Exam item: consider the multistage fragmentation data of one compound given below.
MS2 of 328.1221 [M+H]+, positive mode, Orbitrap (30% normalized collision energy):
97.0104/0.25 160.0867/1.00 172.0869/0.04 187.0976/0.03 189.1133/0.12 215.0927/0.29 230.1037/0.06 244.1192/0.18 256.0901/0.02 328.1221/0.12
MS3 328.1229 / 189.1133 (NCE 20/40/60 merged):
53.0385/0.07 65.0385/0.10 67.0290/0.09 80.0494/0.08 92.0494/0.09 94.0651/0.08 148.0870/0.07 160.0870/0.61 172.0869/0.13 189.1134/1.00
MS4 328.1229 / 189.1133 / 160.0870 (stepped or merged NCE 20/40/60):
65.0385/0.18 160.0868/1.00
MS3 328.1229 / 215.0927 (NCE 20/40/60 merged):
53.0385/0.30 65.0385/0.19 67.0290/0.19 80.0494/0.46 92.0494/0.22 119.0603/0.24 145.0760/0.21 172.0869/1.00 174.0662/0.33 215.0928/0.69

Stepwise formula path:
C16H18N5OS+, minus C6H5NOS gives C10H13N4+, minus CH3N gives C9H10N3+
C16H18N5OS+, minus C5H7NS gives C11H11N4O+
Q: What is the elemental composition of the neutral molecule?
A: C16H17N5OS
Q: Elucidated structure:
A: Cc1cc2ncc3c(n2n1)CCN(C(=O)NCc1cccs1)C3
